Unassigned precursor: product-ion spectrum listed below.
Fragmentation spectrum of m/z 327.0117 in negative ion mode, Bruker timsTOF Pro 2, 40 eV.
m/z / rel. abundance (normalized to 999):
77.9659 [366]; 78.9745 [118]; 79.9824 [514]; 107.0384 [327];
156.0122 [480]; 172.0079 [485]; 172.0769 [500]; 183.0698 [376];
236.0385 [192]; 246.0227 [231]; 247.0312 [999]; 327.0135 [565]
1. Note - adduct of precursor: [M-H]-
2. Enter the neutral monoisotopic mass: 328.0188
3. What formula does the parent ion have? C12H11N2O5S2-
4. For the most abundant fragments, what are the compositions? 247.0312 C12H9NO3S-, 246.0227 C12H8NO3S-, 172.0079 C6H6NO3S-, 156.0122 C6H6NO2S-, 79.9824 H2NO2S-, 78.9745 HNO2S-, 77.9659 NO2S-
5. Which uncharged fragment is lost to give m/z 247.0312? H2NO2S
6. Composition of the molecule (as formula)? C12H12N2O5S2
7. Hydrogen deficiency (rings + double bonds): 8
8. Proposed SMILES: NS(=O)(=O)c1ccc(Oc2ccc(S(N)(=O)=O)cc2)cc1
